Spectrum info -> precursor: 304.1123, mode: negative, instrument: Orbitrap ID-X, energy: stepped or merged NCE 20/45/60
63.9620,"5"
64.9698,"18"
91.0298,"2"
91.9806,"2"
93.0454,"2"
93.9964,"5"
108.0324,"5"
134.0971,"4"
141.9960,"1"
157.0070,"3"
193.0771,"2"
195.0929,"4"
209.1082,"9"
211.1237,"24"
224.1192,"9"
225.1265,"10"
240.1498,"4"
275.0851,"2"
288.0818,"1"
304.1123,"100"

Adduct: [M-H]-
Formula: C15H19N3O2S
Precursor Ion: C15H18N3O2S-
Fragments: 211.1237 C14H15N2-, 209.1082 C14H13N2-, 64.9698 HO2S-
Class: Pyridinesulfonamides
Groups: aniline nitrogen, sulfonamide, benzene ring, pyridine
Smiles: CNS(=O)(=O)c1cccnc1Nc1cccc(C(C)C)c1
